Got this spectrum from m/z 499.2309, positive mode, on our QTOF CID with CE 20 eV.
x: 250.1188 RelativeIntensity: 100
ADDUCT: [2M+H]+
NEUTRAL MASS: 249.1113
FORMULA: C12H15N3O3
FRAGMENTS: 250.1188 C12H16N3O3+
